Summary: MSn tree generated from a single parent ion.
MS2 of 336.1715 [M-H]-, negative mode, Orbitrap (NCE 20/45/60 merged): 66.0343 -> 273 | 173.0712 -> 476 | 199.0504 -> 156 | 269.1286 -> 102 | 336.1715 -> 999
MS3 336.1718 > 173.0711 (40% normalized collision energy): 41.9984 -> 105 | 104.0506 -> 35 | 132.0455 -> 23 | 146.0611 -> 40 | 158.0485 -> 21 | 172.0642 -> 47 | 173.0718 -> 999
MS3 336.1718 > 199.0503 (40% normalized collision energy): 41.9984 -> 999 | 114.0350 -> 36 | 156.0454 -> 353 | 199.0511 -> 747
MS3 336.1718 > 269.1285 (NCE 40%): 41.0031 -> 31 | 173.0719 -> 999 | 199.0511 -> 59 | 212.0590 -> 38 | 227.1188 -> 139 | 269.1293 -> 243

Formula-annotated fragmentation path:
C20H22N3O2- -(C10H13NO)-> C10H9N2O-
C20H22N3O2- -(C9H15N)-> C11H7N2O2-
C20H22N3O2- -(C4H5N)-> C16H17N2O2-
FORMULA	C20H23N3O2
SMILES	Cc1cc(=O)[nH]c2cc(NC(=O)C(CC(C)C)n3cccc3)ccc12
